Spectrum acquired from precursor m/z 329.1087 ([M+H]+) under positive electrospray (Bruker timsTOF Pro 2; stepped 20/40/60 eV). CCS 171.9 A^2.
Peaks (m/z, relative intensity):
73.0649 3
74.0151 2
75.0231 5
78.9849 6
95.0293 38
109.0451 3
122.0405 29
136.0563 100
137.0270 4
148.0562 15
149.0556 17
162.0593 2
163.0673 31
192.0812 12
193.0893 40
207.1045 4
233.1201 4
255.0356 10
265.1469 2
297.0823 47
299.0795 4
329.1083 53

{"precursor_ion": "C13H18FN4O3S+", "fragments": "297.0823 C12H14FN4O2S+; 255.0356 C9H8FN4O2S+; 137.0270 C4H9O3S+; 109.0451 C7H6F+; 95.0293 C6H4F+; 78.9849 CH3O2S+; 75.0231 C6H3+", "formula": "C13H17FN4O3S", "rdbe": "7", "smiles": "n1(-c2ccc(F)cc2)nnc(NS(=O)(=O)CC(C)OC)c1C"}
